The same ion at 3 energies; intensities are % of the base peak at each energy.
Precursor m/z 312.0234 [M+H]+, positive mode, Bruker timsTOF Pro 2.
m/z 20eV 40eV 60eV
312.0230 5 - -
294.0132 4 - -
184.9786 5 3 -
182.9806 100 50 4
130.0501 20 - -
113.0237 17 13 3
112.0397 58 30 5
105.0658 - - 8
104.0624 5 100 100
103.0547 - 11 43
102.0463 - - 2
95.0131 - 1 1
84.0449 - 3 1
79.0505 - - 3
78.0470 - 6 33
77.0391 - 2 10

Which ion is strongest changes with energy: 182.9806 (C8H8Br+) at the low end, 104.0624 (C8H8+) at the high end.
What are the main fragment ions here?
182.9806 C8H8Br+; 130.0501 C5H8NO3+; 113.0237 C5H5O3+; 112.0397 C5H6NO2+; 104.0624 C8H8+; 103.0547 C8H7+; 78.0470 C6H6+; 77.0391 C6H5+
Molecular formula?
C13H14BrNO3
Annotation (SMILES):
CC(NC(=O)C1CC1C(=O)O)c1cccc(Br)c1
